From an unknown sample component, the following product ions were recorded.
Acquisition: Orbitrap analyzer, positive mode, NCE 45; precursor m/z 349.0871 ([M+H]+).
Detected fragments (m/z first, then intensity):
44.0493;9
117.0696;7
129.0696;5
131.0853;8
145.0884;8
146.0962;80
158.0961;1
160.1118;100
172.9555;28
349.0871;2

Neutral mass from [M+H]+: 349.0871 - 1.0073 = 348.0798 Da.
Q: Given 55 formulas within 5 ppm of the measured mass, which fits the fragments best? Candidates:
C12H15F2N4O4P -0.2 ppm, 100%
C18H18Cl2N2O +0.6 ppm, 100%
C9H14ClFN10S +0.6 ppm, 100%
C13H15ClF2N4O3 -0.7 ppm, 100%
C17H18ClN2O2P +1.1 ppm, 100%
Coverage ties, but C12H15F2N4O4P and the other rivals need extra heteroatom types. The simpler C18H18Cl2N2O is right (+0.6 ppm; RDBE 10).
The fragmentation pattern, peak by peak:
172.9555 C7H3Cl2O+, loss of C11H16N2
160.1118 C11H14N+, loss of C7H5Cl2NO
146.0962 C10H12N+, loss of C8H7Cl2NO
131.0853 C10H11+, loss of C8H8Cl2N2O
44.0493 C2H6N+, loss of C16H13Cl2NO
Q: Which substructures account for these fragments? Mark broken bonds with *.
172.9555 *C(=O)c1ccc(Cl)c(Cl)c1
160.1118 *CC1c2ccccc2CCN1C
146.0962 *C1c2ccccc2CCN1C
Everything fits BPR1M97, C18H18Cl2N2O, SMILES CN1CCc2ccccc2C1CNC(=O)c1ccc(Cl)c(Cl)c1.
